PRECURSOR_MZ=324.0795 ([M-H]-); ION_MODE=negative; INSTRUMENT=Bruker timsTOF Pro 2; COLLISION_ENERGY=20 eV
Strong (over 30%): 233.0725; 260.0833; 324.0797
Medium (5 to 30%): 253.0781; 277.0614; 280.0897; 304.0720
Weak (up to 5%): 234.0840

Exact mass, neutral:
325.0863
Parent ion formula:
C17H11FN3O3-
Major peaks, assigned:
304.0720 C17H10N3O3-, 280.0897 C16H11FN3O-, 260.0833 C16H10N3O-
Which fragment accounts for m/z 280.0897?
C16H11FN3O-
Which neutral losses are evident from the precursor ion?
FH (hydrogen fluoride) to 304.0720, CO2 (carbon dioxide) to 280.0897
MolecularFormula:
C17H12FN3O3
Compute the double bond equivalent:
13
What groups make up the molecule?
carboxylic acid; amide; benzene ring; pyrazole; aryl fluoride
Known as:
4-fluoro-3-[3-(1H-pyrazol-1-yl)benzamido]benzoic acid
Can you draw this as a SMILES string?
c1(F)ccc(C(=O)O)cc1NC(=O)c1cccc(-n2cccn2)c1
